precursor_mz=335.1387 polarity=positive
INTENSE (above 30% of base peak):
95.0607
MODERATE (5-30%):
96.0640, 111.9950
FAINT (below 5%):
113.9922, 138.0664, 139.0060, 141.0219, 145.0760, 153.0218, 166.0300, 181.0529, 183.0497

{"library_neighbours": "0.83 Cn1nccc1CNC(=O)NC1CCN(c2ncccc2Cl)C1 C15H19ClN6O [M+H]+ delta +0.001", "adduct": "[M+H]+", "neutral_mass": "334.1309", "candidate_formulas": "C15H19ClN6O (+1.6 ppm), C13H23F4O3P (-2.0 ppm), C13H18N8OS (-3.0 ppm), C18H17F3N2O (+6.4 ppm), C10H19FN8O2S (-6.4 ppm); 65 CHNOPSFCl formulas within 10 ppm", "formula": "C15H19ClN6O", "groups": "urea; pyridine; pyrrolidine; imidazole; aryl chloride", "smiles": "Cn1ccnc1CNC(=O)NC1CCN(c2ncccc2Cl)C1", "instrument": "Bruker timsTOF Pro 2", "collision_energy": "60 eV", "ccs": "173.6"}
